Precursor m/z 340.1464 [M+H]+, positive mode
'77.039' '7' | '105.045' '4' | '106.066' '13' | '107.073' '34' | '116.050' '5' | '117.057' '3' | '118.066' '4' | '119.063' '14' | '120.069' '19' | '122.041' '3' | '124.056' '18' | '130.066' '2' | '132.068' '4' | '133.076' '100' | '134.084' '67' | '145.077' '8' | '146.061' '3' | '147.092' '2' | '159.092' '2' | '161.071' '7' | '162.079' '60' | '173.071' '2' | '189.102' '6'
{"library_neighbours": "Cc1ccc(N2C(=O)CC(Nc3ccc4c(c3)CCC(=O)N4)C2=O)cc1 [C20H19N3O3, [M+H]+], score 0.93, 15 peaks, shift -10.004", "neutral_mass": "339.1383", "formula": "C19H18FN3O2", "smiles": "O=C1CCc2cc(NC3CCN(c4ccccc4F)C3=O)ccc2N1", "instrument": "Bruker timsTOF Pro 2", "collision_energy": "60 eV", "ccs": "187.4"}
